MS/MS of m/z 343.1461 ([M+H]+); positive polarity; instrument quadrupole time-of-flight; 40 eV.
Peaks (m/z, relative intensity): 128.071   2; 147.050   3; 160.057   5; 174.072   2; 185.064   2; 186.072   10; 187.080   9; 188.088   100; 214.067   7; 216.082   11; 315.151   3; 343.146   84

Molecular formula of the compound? C19H19FN2O3
Can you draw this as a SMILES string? O=C(O)C1CCCN(C(=O)c2cc(C3CC3)nc3ccc(F)cc23)C1
